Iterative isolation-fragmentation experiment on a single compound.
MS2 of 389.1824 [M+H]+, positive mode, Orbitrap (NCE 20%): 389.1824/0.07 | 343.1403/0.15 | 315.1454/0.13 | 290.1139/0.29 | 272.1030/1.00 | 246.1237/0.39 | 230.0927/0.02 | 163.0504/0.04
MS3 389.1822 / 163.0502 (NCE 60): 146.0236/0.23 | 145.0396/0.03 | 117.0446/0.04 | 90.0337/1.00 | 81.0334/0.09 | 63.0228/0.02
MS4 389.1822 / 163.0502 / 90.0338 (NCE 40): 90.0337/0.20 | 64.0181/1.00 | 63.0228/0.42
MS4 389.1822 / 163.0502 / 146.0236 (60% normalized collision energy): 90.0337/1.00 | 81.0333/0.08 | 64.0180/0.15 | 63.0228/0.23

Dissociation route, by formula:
C19H25N4O5+, minus C11H18N2O3 gives C8H7N2O2+, minus C2H3NO2 gives C6H4N+
C19H25N4O5+, minus C11H18N2O3 gives C8H7N2O2+, minus H3N gives C8H4NO2+
formula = C19H24N4O5
smiles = CCOC(=O)C(C)NC(=O)N1CCC(n2c(=O)[nH]c3ccccc3c2=O)CC1
